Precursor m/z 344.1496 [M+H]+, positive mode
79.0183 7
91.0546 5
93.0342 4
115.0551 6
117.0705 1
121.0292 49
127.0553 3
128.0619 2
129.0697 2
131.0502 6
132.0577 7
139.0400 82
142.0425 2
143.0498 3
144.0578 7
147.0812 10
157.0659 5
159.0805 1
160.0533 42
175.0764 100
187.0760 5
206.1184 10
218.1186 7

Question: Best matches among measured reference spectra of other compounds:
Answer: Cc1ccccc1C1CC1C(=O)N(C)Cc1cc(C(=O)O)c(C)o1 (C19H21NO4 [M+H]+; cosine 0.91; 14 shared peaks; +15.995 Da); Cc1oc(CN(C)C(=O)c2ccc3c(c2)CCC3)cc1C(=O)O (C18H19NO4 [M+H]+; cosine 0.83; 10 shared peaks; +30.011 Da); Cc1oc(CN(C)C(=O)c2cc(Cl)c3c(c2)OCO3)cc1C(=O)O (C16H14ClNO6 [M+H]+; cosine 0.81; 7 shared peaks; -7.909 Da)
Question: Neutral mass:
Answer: 343.1420
Question: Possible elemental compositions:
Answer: C19H21NO5 (+1.0 ppm), C13H27Cl2N3O3 (-1.8 ppm), C9H19F6N5O2 (-5.7 ppm), C23H21NS (+8.3 ppm); 54 CHNOPSFCl formulas within 10 ppm
Question: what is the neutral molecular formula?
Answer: C19H21NO5
Question: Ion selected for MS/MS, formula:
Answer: C19H22NO5+
Question: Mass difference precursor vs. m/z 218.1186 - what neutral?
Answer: C6H6O3
Question: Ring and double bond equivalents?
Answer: 10
Question: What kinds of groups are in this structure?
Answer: carboxylic acid, amide, methoxy, benzene ring, furan
Question: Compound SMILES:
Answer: COc1cccc(C2CC2C(=O)N(C)Cc2cc(C(=O)O)c(C)o2)c1
Question: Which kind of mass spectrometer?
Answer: Bruker timsTOF Pro 2
Question: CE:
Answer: stepped 20/40/60 eV
Question: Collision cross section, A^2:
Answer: 260.7
